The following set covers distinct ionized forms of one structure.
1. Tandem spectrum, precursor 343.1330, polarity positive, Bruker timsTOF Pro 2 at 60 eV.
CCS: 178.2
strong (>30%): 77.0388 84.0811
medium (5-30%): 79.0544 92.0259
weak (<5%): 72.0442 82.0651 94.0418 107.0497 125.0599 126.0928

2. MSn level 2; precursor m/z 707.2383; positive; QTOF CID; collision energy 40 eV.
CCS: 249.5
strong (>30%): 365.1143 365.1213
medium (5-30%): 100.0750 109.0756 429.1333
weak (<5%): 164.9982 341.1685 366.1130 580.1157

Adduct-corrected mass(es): 342.1257 from 343.1330 as [M+H]+; 342.1245 from 707.2383 as [2M+Na]+.
1. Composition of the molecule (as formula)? C15H22N2O5S
2. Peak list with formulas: from the [M+H]+ precursor, 107.0497 C7H7O+; 92.0259 C6H4O+; 84.0811 C5H10N+; 79.0544 C6H7+; 77.0388 C6H5+
3. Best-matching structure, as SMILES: COc1ccc(OC)c(S(=O)(=O)NC2CCN(C(C)=O)CC2)c1
